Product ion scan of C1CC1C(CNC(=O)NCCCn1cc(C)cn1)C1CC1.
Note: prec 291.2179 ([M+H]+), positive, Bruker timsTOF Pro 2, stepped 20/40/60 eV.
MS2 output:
big peaks (above 30% of base peak) | 123.092 [C7H11N2+],166.098 [C8H12N3O+]
mid-size peaks (5-30%) | 95.061 [C5H7N2+],126.128 [C8H16N+],140.118 [C7H14N3+],209.165 [C12H21N2O+]
